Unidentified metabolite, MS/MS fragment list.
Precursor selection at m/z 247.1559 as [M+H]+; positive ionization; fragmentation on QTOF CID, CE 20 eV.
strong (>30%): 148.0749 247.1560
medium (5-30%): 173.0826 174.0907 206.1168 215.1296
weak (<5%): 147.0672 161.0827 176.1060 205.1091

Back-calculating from [M+H]+, 247.1559 - 1.0073 yields a neutral mass of 246.1486 Da.
Filtering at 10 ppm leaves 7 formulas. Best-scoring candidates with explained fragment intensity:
C13H18N4O +2.3 ppm, 100%
C10H19FN4O2 -2.4 ppm, 0%
C13H26S2 +4.2 ppm, 5%
C8H18F4N4 +7.6 ppm, 12%
C12H22O5 +7.7 ppm, 0%
m/z 215.1296: C12H15N4+ (C13H18N4O); unassigned (C8H18F4N4).
The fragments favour C13H18N4O (+2.3 ppm; RDBE 7).
Fragment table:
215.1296 C12H15N4+, loss of methanol (CH4O)
206.1168 C10H14N4O+, loss of C3H5
205.1091 C10H13N4O+, loss of C3H6
173.0826 C9H9N4+, loss of C4H10O
161.0827 C8H9N4+, loss of C5H10O
Putative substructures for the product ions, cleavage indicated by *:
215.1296 *CCN(CC=C)c1nccn2nc(C)cc12
206.1168 *N(CCOC)c1nccn2nc(C)cc12
205.1091 *N(CCOC)c1nccn2nc(C)cc12
Confirmed: C=CCN(CCOC)c1nccn2nc(C)cc12 (C13H18N4O).
